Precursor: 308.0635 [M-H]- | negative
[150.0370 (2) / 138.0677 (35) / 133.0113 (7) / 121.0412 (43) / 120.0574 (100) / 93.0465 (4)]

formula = C14H16ClN3OS
smiles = O=C(CCc1c[nH]cn1)NC1CCCc2sc(Cl)cc21
instrument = Bruker timsTOF Pro 2
collision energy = 40 eV
ccs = 171.6
